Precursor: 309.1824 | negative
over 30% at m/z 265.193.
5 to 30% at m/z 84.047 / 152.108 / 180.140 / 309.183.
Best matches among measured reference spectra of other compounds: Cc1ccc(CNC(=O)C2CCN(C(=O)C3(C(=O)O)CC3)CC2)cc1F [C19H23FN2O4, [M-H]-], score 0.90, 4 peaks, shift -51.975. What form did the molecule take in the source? [M-H]-. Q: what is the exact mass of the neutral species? 310.1893. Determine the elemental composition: C16H26N2O4. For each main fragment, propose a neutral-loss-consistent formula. 265.193 C15H25N2O2-; 180.140 C11H18NO-; 152.108 C9H14NO-; 84.047 C4H6NO-. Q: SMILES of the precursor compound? CC(C)C(C)NC(=O)C1CCN(C(=O)C2(C(=O)O)CC2)CC1. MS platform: Bruker timsTOF Pro 2. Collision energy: 20 eV. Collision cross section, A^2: 173.7.
